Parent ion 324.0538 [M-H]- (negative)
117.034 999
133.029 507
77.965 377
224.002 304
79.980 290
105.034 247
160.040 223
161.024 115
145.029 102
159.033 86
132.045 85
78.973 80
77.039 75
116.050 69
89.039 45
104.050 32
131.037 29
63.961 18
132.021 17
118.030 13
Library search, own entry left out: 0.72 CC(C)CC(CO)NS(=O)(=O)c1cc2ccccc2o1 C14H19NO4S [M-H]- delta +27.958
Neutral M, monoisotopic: 325.0620
Formula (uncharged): C14H15NO6S
Determine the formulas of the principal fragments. 224.002 C9H6NO4S-; 117.034 C8H5O-; 77.965 NO2S-
Report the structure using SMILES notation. CC(C)(CC(=O)O)NS(=O)(=O)c1ccc2oc(=O)ccc2c1
Proper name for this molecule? 3-methyl-3-(2-oxo-2H-chromene-6-sulfonamido)butanoic acid
Instrument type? Bruker timsTOF Pro 2
Energy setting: 60 eV
Collision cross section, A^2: 169.6
